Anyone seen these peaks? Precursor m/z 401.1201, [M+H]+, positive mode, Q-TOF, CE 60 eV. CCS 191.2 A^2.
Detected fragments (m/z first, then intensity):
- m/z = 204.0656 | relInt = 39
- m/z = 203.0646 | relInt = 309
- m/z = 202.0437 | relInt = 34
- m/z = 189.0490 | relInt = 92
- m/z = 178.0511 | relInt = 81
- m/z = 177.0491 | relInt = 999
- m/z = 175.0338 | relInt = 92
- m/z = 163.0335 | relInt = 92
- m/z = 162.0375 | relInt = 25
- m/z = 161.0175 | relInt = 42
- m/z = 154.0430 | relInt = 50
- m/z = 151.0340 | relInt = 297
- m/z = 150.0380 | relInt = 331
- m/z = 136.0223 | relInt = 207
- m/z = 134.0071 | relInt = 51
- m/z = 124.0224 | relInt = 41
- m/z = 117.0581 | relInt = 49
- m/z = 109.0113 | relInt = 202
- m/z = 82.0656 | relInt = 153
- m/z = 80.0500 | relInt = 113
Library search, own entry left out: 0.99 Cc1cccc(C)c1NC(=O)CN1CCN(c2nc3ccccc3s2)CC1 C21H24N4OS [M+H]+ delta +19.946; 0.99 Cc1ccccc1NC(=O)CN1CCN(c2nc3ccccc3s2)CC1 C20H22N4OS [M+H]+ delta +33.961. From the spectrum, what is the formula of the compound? C20H21ClN4OS. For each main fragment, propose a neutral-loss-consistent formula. 203.0646 C11H11N2S+; 189.0490 C10H9N2S+; 136.0223 C7H6NS+; 82.0656 C5H8N+; 80.0500 C5H6N+. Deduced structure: Cc1cccc(Cl)c1NC(=O)CN1CCN(c2nc3ccccc3s2)CC1. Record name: 2-[4-(1,3-benzothiazol-2-yl)piperazin-1-yl]-N-(2-chloro-6-methylphenyl)acetamide.
